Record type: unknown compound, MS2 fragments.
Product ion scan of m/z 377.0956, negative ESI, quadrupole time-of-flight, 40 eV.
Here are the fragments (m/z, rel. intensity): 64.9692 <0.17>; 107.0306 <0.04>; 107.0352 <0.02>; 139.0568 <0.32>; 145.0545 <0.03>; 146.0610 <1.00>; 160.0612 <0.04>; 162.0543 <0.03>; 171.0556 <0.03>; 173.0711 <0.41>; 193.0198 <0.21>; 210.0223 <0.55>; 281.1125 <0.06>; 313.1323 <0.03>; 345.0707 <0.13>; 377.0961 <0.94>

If [M-H]- is correct, the neutral compound is 377.0956 + 1.0073 = 378.1029 Da.
158 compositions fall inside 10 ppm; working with C18H19FN2O4S (-5.5 ppm; RDBE 10).
Annotated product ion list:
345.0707 C17H14FN2O3S-, loss of methanol (CH4O)
210.0223 C9H8NO3S-, loss of C9H10FNO
146.0610 C9H8NO-, loss of C9H10FNO3S
139.0568 C8H8FO-, loss of C10H10N2O3S
107.0306 C7H4F-, loss of C11H14N2O4S
64.9692 HO2S-, loss of C18H17FN2O2
Observed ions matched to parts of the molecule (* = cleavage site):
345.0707 *Cc1cc(CNS(=O)(=O)c2ccc3c(c2)C(=O)NCC3)ccc1F
210.0223 *S(=O)(=O)c1ccc2c(c1)C(=O)NCC2
146.0610 *c1ccc2c(c1)C(=O)NCC2
139.0568 *c1ccc(F)c(COC)c1
Structure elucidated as COCc1cc(CNS(=O)(=O)c2ccc3c(c2)C(=O)NCC3)ccc1F; its formula is C18H19FN2O4S.
